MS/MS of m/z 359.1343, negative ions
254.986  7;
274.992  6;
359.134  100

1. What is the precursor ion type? [M+Cl]-
2. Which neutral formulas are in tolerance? C17H22F2N2O2 (-0.1 ppm), C11H24N4O7 (+1.2 ppm), C12H28N4O2S2 (-1.4 ppm), C13H29N2O3PS (+3.9 ppm); 17 CHNOPSFCl formulas within 5 ppm
3. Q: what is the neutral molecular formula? C17H22F2N2O2
4. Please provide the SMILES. O=C(NCC1CCOc2ccccc21)NC1CCC(F)(F)CC1
5. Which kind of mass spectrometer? Orbitrap ID-X
6. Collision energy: 15% (normalized)
